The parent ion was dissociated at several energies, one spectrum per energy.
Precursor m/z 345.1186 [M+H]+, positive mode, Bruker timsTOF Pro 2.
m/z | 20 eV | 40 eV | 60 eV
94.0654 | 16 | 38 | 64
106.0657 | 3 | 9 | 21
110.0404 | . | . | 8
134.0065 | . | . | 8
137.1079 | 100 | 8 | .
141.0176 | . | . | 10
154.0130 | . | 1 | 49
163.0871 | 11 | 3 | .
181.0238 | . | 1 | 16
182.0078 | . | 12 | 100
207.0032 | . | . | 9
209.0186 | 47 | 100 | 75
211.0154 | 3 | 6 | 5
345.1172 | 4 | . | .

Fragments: 209.0186 C9H6FN2OS+, 181.0238 C8H6FN2S+, 163.0871 C9H11N2O+, 154.0130 C7H5FNS+, 137.1079 C8H13N2+, 106.0657 C7H8N+, 94.0654 C6H8N+
Formula: C17H17FN4OS
Smiles: Cc1c(F)ccc2sc(NC(=O)N(C)CCc3ccccn3)nc12
